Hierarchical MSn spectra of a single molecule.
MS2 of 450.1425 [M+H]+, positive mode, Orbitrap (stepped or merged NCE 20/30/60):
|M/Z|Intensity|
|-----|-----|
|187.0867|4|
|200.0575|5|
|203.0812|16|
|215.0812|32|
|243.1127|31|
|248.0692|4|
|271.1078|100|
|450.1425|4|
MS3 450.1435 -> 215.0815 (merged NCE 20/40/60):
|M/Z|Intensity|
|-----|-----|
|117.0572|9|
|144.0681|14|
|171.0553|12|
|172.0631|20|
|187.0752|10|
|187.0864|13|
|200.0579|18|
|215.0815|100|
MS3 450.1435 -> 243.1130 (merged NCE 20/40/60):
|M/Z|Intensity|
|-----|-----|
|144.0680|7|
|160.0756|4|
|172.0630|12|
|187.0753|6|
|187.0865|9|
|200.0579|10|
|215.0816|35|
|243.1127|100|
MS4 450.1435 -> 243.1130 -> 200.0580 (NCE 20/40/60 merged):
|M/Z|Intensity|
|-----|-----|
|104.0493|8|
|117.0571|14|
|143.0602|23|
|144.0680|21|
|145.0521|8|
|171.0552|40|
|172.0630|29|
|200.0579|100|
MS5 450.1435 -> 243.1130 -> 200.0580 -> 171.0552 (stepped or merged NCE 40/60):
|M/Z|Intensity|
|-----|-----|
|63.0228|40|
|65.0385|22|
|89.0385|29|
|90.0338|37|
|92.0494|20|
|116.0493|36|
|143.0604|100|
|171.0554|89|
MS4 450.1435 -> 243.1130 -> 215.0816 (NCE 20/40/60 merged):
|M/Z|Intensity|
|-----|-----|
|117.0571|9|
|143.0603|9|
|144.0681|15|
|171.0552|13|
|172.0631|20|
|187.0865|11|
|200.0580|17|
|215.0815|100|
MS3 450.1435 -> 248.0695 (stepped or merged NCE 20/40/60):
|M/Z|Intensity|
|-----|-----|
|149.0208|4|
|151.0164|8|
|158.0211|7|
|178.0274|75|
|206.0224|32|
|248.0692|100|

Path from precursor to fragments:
C22H20F4N3O3+ -(C10H9F4NO)-> C12H11N2O2+
C22H20F4N3O3+ -(C8H5F4NO)-> C14H15N2O2+ -(C3H7)-> C11H8N2O2+ -(CHO)-> C10H7N2O+
C22H20F4N3O3+ -(C8H5F4NO)-> C14H15N2O2+ -(C2H4)-> C12H11N2O2+
C22H20F4N3O3+ -(C11H10N2O2)-> C11H10F4NO+
Q: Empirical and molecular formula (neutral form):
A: C22H19F4N3O3
Q: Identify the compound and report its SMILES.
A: COc1ccc(-c2ccc(=O)n(CCCC(=O)Nc3ccc(F)c(C(F)(F)F)c3)n2)cc1
